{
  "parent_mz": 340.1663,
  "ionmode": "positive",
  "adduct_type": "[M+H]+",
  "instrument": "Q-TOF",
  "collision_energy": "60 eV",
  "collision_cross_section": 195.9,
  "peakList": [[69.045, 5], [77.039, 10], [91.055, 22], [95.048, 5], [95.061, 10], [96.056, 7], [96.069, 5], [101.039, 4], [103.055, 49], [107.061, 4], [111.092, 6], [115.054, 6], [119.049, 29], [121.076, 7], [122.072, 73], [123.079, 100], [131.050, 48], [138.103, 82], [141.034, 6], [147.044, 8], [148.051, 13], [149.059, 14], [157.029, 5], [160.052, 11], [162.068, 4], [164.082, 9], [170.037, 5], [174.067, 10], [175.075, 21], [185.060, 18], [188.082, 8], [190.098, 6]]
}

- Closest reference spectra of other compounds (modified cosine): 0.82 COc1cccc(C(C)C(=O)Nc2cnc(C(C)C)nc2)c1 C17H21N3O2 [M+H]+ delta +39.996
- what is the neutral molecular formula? C19H21N3O3
- What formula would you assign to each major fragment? 175.075 C11H11O2+; 138.103 C7H12N3+; 131.050 C9H7O+; 123.079 C8H11O+; 122.072 C6H8N3+; 119.049 C8H7O+; 103.055 C8H7+; 91.055 C7H7+
- Structure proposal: CC(C)c1ncc(NC(=O)C2CC2c2ccc3c(c2)OCCO3)cn1
